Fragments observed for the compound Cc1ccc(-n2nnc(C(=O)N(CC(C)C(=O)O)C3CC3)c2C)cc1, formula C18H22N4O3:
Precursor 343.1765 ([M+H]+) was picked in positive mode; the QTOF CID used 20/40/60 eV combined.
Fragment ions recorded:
big peaks, 30-100% at m/z 91.054 [C7H7+] 126.092 [C7H12NO+] 132.081 144.081 172.076 200.082 [C11H10N3O+].
mid-size peaks, 5-30% at m/z 70.065 [C4H8N+] 115.055 117.070 142.065 143.073 218.093 [C11H12N3O2+] 241.134 343.177 [C18H23N4O3+].
small peaks, 0-5% at m/z 103.055 174.091.
Ion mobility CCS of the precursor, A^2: 183.1
